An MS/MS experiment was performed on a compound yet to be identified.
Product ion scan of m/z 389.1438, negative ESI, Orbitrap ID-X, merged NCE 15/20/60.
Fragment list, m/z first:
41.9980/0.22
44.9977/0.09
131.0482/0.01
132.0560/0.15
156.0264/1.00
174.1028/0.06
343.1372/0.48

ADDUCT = [M+HCOO]-
NEUTRAL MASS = 344.1449
PRECURSOR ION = C19H19F2N4O3-
FRAGMENTS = 343.1372 C18H17F2N4O-, 156.0264 C7H4F2NO-, 41.9980 CNO-
NEUTRAL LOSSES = CH2O2 (formic acid from the adduct) to 343.1372
DIAGNOSTIC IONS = 41.9980 = cyanate
FORMULA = C18H18F2N4O
RDBE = 11
GROUPS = amide, benzene ring, pyridine, imidazole, aryl fluoride
SMILES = CCCn1c(CCNC(=O)c2cc(F)cc(F)c2)nc2cccnc21
NAME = 3,5-DIFLUORO-N-(2-{3-PROPYL-3H-IMIDAZO[4,5-B]PYRIDIN-2-YL}ETHYL)BENZAMIDE
